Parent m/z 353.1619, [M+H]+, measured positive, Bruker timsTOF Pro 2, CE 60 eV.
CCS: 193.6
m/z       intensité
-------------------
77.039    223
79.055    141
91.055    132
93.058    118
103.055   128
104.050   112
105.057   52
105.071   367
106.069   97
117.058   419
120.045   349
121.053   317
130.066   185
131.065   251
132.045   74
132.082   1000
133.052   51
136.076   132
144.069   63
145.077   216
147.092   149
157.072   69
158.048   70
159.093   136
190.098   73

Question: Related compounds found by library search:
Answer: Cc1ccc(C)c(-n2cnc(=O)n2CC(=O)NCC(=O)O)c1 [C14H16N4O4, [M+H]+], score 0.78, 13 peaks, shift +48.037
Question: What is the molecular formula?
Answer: C19H20N4O3
Question: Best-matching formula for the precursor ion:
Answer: C19H21N4O3+
Question: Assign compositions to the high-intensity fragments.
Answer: 120.045 C7H6NO+, 117.058 C8H7N+, 105.071 C8H9+, 79.055 C6H7+, 77.039 C6H5+
Question: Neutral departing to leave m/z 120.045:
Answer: C12H15N3O2
Question: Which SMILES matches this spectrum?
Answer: COc1ccccc1NC(=O)Cn1c(=O)ncn1-c1cc(C)ccc1C
